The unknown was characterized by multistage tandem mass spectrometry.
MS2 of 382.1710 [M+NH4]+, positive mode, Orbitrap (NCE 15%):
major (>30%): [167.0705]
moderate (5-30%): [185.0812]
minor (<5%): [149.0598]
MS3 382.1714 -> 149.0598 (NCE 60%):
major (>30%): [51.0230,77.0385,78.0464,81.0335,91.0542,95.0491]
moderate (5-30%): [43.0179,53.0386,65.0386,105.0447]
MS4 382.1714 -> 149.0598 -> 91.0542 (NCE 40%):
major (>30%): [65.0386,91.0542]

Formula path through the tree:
C15H28NO10+ -(C6H19NO8)-> C9H9O2+ -(C2H2O2)-> C7H7+
Give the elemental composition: C15H24O10
Class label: Prenol lipids / Terpene glycosides
Connectivity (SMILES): CC1(O)CC(O)C2(O)C=COC(OC3OC(CO)C(O)C(O)C3O)C12
Name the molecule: Harpagide
Name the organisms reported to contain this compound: Scrophularia ningpoensis, Harpagophytum procumbens, Ajuga reptans, among others
